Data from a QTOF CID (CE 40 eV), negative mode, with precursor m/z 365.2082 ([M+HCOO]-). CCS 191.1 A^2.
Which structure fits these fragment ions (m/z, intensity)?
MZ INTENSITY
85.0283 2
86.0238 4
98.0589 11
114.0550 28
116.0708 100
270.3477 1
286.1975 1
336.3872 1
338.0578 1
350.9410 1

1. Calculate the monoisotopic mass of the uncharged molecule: 320.2100
2. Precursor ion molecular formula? C19H29N2O5-
3. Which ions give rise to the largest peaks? 116.0708 C5H10NO2-, 114.0550 C5H8NO2-, 86.0238 C3H4NO2-
4. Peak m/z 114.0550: C5H8NO2-
5. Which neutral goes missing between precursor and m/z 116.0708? C14H19NO3
6. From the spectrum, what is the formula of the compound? C18H28N2O3
7. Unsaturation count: 6
8. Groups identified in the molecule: alcohol, urea, benzene ring, pyrrolidine
9. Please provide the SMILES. CC(C)C(CNC(=O)N1CC(O)CC1CO)Cc1ccccc1
